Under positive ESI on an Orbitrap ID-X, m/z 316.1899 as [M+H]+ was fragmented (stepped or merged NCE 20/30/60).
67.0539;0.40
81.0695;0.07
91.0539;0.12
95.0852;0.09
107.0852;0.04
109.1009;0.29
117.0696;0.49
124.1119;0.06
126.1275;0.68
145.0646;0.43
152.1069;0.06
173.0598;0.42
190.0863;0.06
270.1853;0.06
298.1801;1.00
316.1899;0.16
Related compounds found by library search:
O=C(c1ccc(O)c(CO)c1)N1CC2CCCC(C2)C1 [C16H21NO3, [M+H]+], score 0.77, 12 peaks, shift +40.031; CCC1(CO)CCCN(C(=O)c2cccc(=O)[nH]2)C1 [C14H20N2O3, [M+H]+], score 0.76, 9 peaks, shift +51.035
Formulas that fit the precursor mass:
C13H26N5O2P (+0.7 ppm), C14H25F4NO2 (+1.5 ppm), C19H25NO3 (-2.6 ppm), C11H27ClFN5O2 (-3.5 ppm); 10 CHNOPSFCl formulas within 5 ppm
Elemental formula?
C19H25NO3
Label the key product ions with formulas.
298.1801 C19H24NO2+; 173.0598 C11H9O2+; 145.0646 C10H9O+; 126.1275 C8H16N+; 117.0696 C9H9+; 109.1009 C8H13+; 91.0539 C7H7+; 67.0539 C5H7+
Anything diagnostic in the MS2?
91.0539 = benzyl/tropylium
Class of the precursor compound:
Phenylpropanoic acids
Predicted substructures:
carboxylic acid; amide; benzene ring; pyrrolidine
Please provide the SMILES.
O=C(O)C(CC(=O)N1CC2CCCCC2C1)Cc1ccccc1
Name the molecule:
Mitiglinide
